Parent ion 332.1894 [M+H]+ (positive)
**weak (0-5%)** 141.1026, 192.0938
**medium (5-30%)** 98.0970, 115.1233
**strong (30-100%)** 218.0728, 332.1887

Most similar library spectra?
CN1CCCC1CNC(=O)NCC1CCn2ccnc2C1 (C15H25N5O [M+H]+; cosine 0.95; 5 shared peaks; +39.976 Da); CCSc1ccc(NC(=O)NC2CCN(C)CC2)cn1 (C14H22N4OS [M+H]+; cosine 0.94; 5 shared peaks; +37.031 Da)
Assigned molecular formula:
C17H22FN5O
Molecular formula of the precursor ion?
C17H23FN5O+
Major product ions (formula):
218.0728 C11H9FN3O+, 192.0938 C10H11FN3+, 115.1233 C6H15N2+, 98.0970 C6H12N+
Proposed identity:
3-[1-(3-fluorophenyl)-5-methyl-1H-pyrazol-3-yl]-1-(1-methylpiperidin-4-yl)urea
SMILES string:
Cc1cc(NC(=O)NC2CCN(C)CC2)nn1-c1cccc(F)c1
Instrument:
Bruker timsTOF Pro 2
Collision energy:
20 eV
